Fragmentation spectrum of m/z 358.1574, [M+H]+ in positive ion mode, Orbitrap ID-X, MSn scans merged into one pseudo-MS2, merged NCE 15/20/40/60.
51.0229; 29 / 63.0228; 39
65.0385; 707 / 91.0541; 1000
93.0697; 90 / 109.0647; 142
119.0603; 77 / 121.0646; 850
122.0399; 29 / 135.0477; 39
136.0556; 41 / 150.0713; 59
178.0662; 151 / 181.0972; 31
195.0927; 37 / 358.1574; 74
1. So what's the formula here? C19H20FN3O3
2. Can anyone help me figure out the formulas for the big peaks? 121.0646 C8H9O+, 91.0541 C7H7+, 65.0385 C5H5+
3. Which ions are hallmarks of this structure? 91.0541 = benzyl/tropylium
4. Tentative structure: N1(c2cccc(F)c2)CC(NC(=O)NCc2ccccc2OC)CC1=O
